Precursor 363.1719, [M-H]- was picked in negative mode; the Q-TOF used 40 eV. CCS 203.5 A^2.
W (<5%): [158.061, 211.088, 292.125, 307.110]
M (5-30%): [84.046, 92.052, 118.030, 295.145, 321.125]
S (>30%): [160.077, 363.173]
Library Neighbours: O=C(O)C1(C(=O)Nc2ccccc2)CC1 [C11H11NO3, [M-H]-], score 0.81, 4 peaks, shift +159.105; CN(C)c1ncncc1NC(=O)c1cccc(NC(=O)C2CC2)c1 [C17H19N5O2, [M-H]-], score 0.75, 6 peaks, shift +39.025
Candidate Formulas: C22H24N2O3 (+1.3 ppm), C17H25ClN6O (+3.7 ppm), C14H28F4N2O2S (-4.4 ppm), C20H23F3N2O (+8.0 ppm); 62 CHNOPSFCl formulas within 10 ppm
Formula: C22H24N2O3
Precursor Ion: C22H23N2O3-
Groups: amide; benzene ring
Smiles: O=C(Nc1cccc(COCC2CC2)c1)c1cccc(NC(=O)C2CC2)c1
